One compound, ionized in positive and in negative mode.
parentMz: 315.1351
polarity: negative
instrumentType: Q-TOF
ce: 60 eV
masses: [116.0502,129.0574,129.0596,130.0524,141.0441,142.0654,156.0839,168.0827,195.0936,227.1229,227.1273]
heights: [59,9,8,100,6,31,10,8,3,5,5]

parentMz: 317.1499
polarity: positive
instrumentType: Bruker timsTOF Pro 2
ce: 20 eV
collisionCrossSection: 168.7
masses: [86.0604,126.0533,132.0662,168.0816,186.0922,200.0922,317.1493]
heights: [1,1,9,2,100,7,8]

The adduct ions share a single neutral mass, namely 316.1424 from 315.1351 as [M-H]-, 316.1426 from 317.1499 as [M+H]+.
formula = C17H20N2O4
fragments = from the [M-H]- precursor, 168.0827 C12H10N-, 156.0839 C11H10N-, 130.0524 C5H8NO3-, 129.0596 C9H7N-, 116.0502 C8H6N-
smiles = O=C(O)C1CN(C(=O)CCCc2c[nH]c3ccccc23)CCO1
